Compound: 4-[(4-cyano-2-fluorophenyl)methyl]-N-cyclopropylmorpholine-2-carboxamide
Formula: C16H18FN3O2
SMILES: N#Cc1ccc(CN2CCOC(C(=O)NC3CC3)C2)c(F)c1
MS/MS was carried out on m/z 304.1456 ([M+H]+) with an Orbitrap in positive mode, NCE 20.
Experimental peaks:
mz,intensity,formula
58.0651,10,C3H8N+
134.0405,4,C8H5FN+
219.0928,77,C12H12FN2O+
304.1455,100,C16H19FN3O2+
